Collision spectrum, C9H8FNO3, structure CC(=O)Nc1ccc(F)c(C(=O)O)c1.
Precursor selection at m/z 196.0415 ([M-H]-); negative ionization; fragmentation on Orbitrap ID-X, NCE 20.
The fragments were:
110.0409|12 <C6H5FN->;132.0453|13 <C8H6NO->;152.0515|100 <C8H7FNO->
